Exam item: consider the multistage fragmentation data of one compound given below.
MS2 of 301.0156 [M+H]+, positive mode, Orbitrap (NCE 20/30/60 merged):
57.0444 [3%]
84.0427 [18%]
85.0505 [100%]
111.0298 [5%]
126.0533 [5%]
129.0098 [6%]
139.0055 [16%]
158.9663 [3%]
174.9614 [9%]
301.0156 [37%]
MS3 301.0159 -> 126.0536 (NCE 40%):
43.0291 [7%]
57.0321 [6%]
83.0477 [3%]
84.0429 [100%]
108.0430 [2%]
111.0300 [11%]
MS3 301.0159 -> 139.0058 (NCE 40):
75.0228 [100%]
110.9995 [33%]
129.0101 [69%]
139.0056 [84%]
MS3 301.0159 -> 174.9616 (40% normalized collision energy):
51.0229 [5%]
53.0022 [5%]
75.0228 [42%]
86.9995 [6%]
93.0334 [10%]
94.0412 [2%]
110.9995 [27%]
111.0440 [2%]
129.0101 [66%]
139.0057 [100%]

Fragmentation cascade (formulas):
C10H10ClN4O3S+ -(C6H4ClO2S)-> C4H6N4O+
C10H10ClN4O3S+ -(C4H6N4O)-> C6H4ClO2S+
FORMULA	C10H9ClN4O3S
SMILES	O=C(CS(=O)(=O)c1ccc(Cl)cc1)Nc1ncn[nH]1
